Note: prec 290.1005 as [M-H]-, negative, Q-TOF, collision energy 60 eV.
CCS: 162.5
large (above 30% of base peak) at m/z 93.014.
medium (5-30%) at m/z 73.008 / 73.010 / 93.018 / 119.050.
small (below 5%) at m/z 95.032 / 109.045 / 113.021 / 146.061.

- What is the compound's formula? C16H15F2NO2
- Connectivity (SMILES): O=C(NCCCc1ccc(O)cc1)c1ccc(F)cc1F
